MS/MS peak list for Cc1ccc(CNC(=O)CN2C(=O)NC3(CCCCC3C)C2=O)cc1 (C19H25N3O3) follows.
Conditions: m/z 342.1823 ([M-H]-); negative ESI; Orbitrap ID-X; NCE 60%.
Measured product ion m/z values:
41.9982 100 CNO-
84.0088 7 C3H2NO2-
138.0924 4 C8H12NO-
175.0879 6 C10H11N2O-
177.1035 25 C10H13N2O-
181.0983 32 C9H13N2O2-
195.1142 12 C10H15N2O2-
203.0830 6 C11H11N2O2-
